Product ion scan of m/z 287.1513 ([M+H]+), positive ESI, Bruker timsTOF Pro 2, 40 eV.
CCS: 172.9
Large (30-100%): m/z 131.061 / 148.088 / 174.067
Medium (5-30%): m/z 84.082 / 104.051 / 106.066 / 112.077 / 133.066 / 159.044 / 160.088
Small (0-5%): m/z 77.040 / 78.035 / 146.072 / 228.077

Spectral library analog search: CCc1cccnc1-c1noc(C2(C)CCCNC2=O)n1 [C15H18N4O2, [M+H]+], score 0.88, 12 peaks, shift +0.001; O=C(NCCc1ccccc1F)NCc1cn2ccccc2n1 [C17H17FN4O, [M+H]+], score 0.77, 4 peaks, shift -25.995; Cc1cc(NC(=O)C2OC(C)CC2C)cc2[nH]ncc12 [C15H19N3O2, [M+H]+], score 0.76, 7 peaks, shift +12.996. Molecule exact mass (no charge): 286.1430. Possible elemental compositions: C7H20ClFN8O (+2.7 ppm), C14H23ClN2O2 (-2.7 ppm), C15H18N4O2 (+3.7 ppm), C11H24ClFN2O3 (-6.7 ppm); 23 CHNOPSFCl formulas within 10 ppm. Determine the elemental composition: C15H18N4O2. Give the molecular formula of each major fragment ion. 174.067 C9H8N3O+, 148.088 C8H10N3+, 112.077 C6H10NO+, 106.066 C7H8N+, 104.051 C7H6N+. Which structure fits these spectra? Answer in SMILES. CCc1cccnc1-c1noc(C2(C(=O)NC)CCC2)n1.
